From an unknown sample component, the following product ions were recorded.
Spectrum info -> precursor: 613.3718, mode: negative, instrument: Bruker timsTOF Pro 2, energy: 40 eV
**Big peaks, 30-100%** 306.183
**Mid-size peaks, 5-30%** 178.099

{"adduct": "[2M-H]-", "formula": "C16H25N3O3", "smiles": "C(=O)(NCC(CC)(CC)C(=O)O)C1CCc2cnc(C)n2C1"}
